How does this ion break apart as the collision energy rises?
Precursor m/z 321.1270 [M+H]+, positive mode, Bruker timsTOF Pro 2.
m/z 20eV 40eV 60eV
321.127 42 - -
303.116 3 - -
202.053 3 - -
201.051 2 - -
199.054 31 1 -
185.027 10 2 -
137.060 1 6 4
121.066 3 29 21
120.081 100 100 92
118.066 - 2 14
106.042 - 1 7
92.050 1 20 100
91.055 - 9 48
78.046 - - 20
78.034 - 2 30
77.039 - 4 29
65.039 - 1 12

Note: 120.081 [C8H10N+] is the top peak at low CE, replaced by 92.050 [C6H6N+] once the energy is high.
{"fragments": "121.066 C8H9O+; 120.081 C8H10N+; 118.066 C8H8N+; 92.050 C6H6N+; 91.055 C7H7+; 78.046 C6H6+; 78.034 C5H4N+; 77.039 C6H5+", "formula": "C16H20N2O3S", "smiles": "c1c(OC)ccc(S(=O)(=O)NC(CC)c2ccccn2)c1C"}
